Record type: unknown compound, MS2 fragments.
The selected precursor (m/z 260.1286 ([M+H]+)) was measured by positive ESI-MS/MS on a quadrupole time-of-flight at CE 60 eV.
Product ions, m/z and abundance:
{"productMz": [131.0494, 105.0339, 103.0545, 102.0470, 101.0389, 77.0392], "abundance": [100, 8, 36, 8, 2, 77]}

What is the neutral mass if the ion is [M+H]+? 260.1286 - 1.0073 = 259.1213 Da.
Filtering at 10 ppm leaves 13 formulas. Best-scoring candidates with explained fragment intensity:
C8H17N7OS -0.8 ppm, 56%
C6H19FN5O3P +1.4 ppm, 66%
C15H17NO3 +1.9 ppm, 100%
C13H14FN5 -7.7 ppm, 96%
C8H14FN7O2 +7.8 ppm, 99%
In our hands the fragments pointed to C15H17NO3: +1.9 ppm, RDBE 8.
Breaking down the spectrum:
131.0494 C9H7O+, loss of C6H11NO2
105.0339 C7H5O+, loss of C8H13NO2
103.0545 C8H7+, loss of C7H11NO3
102.0470 C8H6+, loss of C7H12NO3
77.0392 C6H5+, loss of C9H13NO3; phenyl
Substructure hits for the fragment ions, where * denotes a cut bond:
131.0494 *Cc1cc2ccccc2o1
Note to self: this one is O=C(O)C1CCCN(Cc2cc3ccccc3o2)C1, C15H17NO3.
